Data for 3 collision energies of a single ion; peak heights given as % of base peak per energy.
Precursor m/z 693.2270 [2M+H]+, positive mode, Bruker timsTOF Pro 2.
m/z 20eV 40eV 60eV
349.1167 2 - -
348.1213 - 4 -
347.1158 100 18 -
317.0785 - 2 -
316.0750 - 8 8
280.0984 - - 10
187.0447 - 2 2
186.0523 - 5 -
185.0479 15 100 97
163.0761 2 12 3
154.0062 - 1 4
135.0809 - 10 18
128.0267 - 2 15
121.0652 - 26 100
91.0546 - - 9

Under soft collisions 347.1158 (C18H20ClN2O3+) leads; under hard collisions 121.0652 (C8H9O+) leads.
FORMULA: C18H19ClN2O3
SMILES: CNC(=O)c1ccc(Cl)c(NC(=O)CCc2ccccc2OC)c1
